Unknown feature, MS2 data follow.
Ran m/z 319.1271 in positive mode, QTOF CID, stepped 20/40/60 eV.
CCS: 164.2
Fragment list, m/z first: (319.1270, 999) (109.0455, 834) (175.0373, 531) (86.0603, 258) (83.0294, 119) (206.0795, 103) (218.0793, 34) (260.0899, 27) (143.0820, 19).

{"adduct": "[M+H]+", "precursor_ion": "C14H18F3N2O3+", "fragments": "218.0793 C10H11F3NO+, 206.0795 C9H11F3NO+, 175.0373 C8H6F3O+, 86.0603 C4H8NO+", "formula": "C14H17F3N2O3", "rdbe": "6", "smiles": "CN(Cc1ccccc1OC(F)(F)F)C(=O)C1CNCCO1"}
